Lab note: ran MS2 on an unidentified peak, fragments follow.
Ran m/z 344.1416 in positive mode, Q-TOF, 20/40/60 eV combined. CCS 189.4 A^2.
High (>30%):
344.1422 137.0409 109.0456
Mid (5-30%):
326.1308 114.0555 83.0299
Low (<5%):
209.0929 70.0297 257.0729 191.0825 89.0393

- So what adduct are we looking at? [M+H]+
- Best-matching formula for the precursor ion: C18H19FN3O3+
- Which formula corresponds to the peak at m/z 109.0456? C7H6F+
- What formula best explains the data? C18H18FN3O3
- What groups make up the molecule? amide, benzene ring, pyridine, morpholine, aryl fluoride
- Can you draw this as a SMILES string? Cc1ccc(C(=O)Nc2ccc(C(=O)N3CCOCC3)cn2)cc1F
